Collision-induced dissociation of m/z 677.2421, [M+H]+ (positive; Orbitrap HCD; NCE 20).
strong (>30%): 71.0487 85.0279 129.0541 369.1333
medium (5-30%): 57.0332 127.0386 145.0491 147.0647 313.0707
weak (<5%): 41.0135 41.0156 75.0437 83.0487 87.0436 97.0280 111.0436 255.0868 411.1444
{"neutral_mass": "676.2367", "precursor_ion": "C33H41O15+", "fragments": "369.1333 C21H21O6+; 147.0647 C6H11O4+; 129.0541 C6H9O3+; 85.0279 C4H5O2+; 71.0487 C4H7O+", "formula": "C33H40O15", "rdbe": "14", "class": "Flavonoids / Flavonoid glycosides", "np_class": "Shikimates and Phenylpropanoids; Flavonoids; Flavonols", "groups": "phenol, alcohol, methoxy, glycoside, benzene ring, prenyl", "smiles": "COc1ccc(-c2oc3c(CC=C(C)C)c(O)cc(O)c3c(=O)c2OC2OC(C)C(O)C(O)C2OC2OC(CO)C(O)C(O)C2O)cc1", "name": "Sagittatoside A", "main_genus": "Epimedium"}
